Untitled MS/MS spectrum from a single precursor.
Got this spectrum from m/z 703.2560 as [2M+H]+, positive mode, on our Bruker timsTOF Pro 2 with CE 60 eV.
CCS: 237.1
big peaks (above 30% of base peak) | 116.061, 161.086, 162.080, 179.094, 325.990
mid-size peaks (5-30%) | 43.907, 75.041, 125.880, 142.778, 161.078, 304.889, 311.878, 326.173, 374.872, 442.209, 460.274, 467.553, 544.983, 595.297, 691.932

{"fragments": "116.061 C9H8+", "formula": "C16H21N3O4S", "rdbe": "8", "groups": "carboxylic acid; aniline nitrogen; sulfonamide; benzene ring; pyrazole", "smiles": "CC(C)n1cc(S(=O)(=O)N(C)c2cccc(CCC(=O)O)c2)cn1"}
